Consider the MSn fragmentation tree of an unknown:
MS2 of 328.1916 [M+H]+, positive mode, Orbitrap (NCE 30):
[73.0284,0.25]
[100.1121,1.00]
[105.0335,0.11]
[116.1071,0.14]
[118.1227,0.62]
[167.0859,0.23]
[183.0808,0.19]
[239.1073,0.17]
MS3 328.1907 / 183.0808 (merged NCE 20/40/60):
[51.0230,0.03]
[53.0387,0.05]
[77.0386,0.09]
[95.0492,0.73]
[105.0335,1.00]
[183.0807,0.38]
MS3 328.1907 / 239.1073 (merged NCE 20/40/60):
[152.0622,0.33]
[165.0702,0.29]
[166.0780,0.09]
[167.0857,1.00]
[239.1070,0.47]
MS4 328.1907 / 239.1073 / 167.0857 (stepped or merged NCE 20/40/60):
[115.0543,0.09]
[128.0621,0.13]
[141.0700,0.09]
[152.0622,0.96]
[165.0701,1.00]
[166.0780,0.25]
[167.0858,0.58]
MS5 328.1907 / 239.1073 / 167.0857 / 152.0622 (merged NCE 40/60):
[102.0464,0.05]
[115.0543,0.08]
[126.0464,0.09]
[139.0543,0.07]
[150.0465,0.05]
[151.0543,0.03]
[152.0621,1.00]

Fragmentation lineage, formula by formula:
C20H26NO3+, minus C7H15NO2 gives C13H11O+
C20H26NO3+, minus C4H11NO gives C16H15O2+, minus C3H4O2 gives C13H11+, minus CH3 gives C12H8+
{"formula": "C20H25NO3", "class": "Benzenoids > Benzene and substituted derivatives > Diphenylmethanes", "smiles": "CCN(CC)CCOC(=O)C(O)(c1ccccc1)c1ccccc1", "name": "Benactyzine"}
